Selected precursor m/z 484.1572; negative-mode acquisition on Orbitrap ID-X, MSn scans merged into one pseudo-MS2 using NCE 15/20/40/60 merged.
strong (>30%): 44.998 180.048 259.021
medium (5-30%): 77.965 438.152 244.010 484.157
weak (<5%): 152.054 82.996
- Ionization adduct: [M+HCOO]-
- Give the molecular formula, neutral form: C20H29N3O4S2
- Can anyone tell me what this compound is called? N-CYCLOPENTYL-1-{[4-(PYRROLIDINE-1-CARBONYL)THIOPHEN-2-YL]SULFONYL}PIPERIDINE-4-CARBOXAMIDE
- Compound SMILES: O=C(NC1CCCC1)C1CCN(S(=O)(=O)c2cc(C(=O)N3CCCC3)cs2)CC1
